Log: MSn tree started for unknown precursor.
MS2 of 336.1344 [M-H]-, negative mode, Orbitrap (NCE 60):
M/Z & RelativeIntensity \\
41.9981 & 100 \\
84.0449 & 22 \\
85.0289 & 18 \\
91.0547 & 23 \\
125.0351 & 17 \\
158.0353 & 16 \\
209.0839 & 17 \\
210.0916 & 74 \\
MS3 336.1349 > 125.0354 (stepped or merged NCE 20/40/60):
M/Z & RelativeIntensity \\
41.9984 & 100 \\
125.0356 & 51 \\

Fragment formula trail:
C19H18N3O3- -(C14H13NO)-> C5H5N2O2-
1. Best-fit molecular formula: C19H19N3O3
2. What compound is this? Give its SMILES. Cc1ccccc1C(=O)Nc1ccc(C(=O)NNC(=O)C2CC2)cc1
3. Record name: N-(4-{[2-(cyclopropylcarbonyl)hydrazino]carbonyl}phenyl)-2-methylbenzamide
